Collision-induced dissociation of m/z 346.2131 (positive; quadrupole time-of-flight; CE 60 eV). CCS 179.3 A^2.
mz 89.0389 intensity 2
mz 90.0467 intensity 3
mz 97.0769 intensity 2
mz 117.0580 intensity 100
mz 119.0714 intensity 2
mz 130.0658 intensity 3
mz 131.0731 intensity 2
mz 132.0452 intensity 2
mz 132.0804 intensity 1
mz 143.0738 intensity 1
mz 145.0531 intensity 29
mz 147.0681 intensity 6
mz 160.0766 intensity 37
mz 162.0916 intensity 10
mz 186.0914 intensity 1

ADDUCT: [M+H]+
NEUTRAL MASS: 345.2052
FORMULA: C19H27N3O3
FRAGMENTS: 162.0916 C10H12NO+, 160.0766 C10H10NO+, 147.0681 C9H9NO+, 145.0531 C9H7NO+, 130.0658 C9H8N+, 117.0580 C8H7N+
NAME: 1-[4-(2-hydroxy-2-methylpropyl)piperazin-1-yl]-2-(5-methoxy-1H-indol-1-yl)ethan-1-one
SMILES: COc1ccc2c(ccn2CC(=O)N2CCN(CC(C)(C)O)CC2)c1
